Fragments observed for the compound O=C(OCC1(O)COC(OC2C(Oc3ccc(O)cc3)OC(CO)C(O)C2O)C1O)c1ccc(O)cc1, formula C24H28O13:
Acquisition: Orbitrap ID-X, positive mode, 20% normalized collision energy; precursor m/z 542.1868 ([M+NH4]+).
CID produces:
97.028 Th / 1000
121.028 Th / 25
151.039 Th / 21
217.050 Th / 366
235.060 Th / 396
253.071 Th / 234
